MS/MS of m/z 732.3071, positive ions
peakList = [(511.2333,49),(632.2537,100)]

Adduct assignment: [M+H]+. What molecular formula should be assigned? C35H46FN5O9S. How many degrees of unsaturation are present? 15. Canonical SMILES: CC(C)(C)OC(=O)NC1CCCCCC=CC2CC2(C(=O)NS(=O)(=O)C2CC2)NC(=O)C2CC(OC(=O)N3Cc4cccc(F)c4C3)CN2C1=O. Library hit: Danoprevir. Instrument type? Orbitrap ID-X. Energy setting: 15% (normalized).
